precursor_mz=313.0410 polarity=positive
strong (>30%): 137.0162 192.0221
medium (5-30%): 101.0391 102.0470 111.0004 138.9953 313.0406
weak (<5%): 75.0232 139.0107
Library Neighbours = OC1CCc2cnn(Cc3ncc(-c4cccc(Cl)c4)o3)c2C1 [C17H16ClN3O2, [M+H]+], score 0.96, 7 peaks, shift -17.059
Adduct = [M+H]+
Neutral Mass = 312.0335
Formula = C13H13ClN2O3S
Precursor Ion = C13H14ClN2O3S+
Fragments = 192.0221 C10H7ClNO+; 138.9953 C5H3N2OS+; 111.0004 C6H4Cl+
Groups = sulfonamide, benzene ring, aryl chloride
Smiles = O=S1(=O)CCCN1Cc1ncc(-c2ccc(Cl)cc2)o1
Instrument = Bruker timsTOF Pro 2
Collision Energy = stepped 20/40/60 eV
Ccs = 250.7
